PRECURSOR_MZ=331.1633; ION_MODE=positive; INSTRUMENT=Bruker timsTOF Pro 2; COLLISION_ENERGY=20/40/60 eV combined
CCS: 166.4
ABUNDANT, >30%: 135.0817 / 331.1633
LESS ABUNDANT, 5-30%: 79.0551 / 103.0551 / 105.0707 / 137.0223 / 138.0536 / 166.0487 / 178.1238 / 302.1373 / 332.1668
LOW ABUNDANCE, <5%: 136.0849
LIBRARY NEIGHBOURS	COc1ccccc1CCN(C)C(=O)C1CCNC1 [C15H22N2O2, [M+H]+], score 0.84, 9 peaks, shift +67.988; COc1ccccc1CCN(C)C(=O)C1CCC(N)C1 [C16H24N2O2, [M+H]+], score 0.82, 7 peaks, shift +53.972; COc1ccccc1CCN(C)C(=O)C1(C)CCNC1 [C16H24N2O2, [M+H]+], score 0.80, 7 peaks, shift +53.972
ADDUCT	[M+H]+
FORMULA	C16H21F3N2O2
FRAGMENTS	302.1373 C15H19F3NO2+, 166.0487 C6H7F3NO+, 138.0536 C5H7F3N+, 137.0223 C5H4F3O+
SMILES	COc1ccccc1CCN(C)C(=O)C1CNCC1C(F)(F)F
